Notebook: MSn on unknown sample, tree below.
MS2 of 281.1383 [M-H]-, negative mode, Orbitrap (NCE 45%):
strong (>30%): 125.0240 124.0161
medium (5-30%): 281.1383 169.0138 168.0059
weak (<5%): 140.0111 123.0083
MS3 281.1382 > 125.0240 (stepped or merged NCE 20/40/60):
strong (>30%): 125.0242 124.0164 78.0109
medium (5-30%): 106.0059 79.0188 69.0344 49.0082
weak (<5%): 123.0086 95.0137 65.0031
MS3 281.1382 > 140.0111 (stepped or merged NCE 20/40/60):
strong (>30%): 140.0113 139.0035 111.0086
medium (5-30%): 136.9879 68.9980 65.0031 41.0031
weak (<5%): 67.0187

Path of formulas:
C15H21O5- -(C9H16O2)-> C6H5O3-
C15H21O5- -(C9H17O)-> C6H4O4-
{"formula": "C15H22O5", "name": "Octyl gallate", "smiles": "CCCCCCCCOC(=O)c1cc(O)c(O)c(O)c1"}
